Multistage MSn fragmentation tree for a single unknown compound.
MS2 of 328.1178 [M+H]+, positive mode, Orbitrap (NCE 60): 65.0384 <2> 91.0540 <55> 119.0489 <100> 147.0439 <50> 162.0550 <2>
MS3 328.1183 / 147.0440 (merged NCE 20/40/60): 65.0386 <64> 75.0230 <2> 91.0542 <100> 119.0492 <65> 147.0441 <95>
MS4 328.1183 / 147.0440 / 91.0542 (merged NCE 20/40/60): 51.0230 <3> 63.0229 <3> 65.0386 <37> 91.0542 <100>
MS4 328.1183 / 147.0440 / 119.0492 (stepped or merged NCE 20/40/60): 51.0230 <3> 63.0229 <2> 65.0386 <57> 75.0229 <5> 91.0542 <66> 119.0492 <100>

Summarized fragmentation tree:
C18H18NO5+, minus C9H11NO3 gives C9H7O2+, minus C2O2 gives C7H7+
C18H18NO5+, minus C9H11NO3 gives C9H7O2+, minus CO gives C8H7O+
Formula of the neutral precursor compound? C18H17NO5
Exam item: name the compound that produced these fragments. (2S)-3-(4-hydroxyphenyl)-2-[3-(4-hydroxyphenyl)prop-2-enamido]propanoic acid
What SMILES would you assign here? O=C(C=Cc1ccc(O)cc1)NC(Cc1ccc(O)cc1)C(=O)O
Name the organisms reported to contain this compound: Theobroma cacao, Allium atroviolaceum
